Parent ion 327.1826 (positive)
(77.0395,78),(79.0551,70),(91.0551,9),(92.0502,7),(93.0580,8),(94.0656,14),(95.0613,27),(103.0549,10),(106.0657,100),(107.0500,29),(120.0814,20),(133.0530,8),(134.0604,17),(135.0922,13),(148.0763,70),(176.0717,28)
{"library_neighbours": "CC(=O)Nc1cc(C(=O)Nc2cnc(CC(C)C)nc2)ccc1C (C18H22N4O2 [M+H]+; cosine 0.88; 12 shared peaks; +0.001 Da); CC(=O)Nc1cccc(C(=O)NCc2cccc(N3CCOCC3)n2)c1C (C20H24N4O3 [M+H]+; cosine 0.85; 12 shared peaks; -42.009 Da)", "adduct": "[M+H]+", "neutral_mass": "326.1743", "candidate_formulas": "C15H23FN4O3 (-0.3 ppm), C18H22N4O2 (+3.2 ppm), C10H27ClN8S (-4.5 ppm), C13H28FN2O4P (-5.4 ppm), C23H22N2 (-9.1 ppm); 32 CHNOPSFCl formulas within 10 ppm", "formula": "C18H22N4O2", "precursor_ion": "C18H23N4O2+", "fragments": "176.0717 C10H10NO2+; 148.0763 C9H10NO+; 134.0604 C8H8NO+; 120.0814 C8H10N+; 106.0657 C7H8N+; 95.0613 C5H7N2+; 94.0656 C6H8N+; 77.0395 C6H5+", "name": "N-{2-methyl-5-[3-(1-methyl-1H-pyrazol-4-yl)pyrrolidine-1-carbonyl]phenyl}acetamide", "smiles": "CC(=O)Nc1cc(C(=O)N2CCC(c3cnn(C)c3)C2)ccc1C", "instrument": "Bruker timsTOF Pro 2", "collision_energy": "60 eV", "ccs": "172.5"}
